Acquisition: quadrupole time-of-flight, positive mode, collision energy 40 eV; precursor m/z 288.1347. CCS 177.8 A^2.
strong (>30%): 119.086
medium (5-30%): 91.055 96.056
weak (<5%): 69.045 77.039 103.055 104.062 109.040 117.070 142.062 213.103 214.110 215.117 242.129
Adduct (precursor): [M+H]+. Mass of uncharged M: 287.1270. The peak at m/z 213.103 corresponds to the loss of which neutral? C2H5NO2. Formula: C15H17N3O3. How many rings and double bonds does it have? 9. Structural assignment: Cc1cc(C)cc(CC(=O)Nc2cnn(CC(=O)O)c2)c1.
